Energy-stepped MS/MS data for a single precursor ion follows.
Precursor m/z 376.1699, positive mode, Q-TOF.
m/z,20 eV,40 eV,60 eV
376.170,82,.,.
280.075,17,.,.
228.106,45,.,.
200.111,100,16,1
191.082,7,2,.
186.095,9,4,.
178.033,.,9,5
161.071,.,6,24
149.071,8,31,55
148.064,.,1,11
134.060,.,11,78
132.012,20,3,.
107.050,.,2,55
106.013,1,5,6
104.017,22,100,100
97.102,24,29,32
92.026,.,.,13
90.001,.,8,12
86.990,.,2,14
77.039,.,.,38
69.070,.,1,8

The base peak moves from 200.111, C10H18NOS+, at the lowest energy to 104.017, C3H6NOS+, at the highest.
What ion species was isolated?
[M+H]+
Q: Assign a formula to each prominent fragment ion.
280.075 C12H14N3O3S+; 200.111 C10H18NOS+; 161.071 C9H9N2O+; 149.071 C8H9N2O+; 148.064 C8H8N2O+; 107.050 C7H7O+; 104.017 C3H6NOS+; 97.102 C7H13+
Suggest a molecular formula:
C19H25N3O3S
SMILES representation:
COc1cccc(-c2noc(CSCC(=O)NC3CCCCC3C)n2)c1
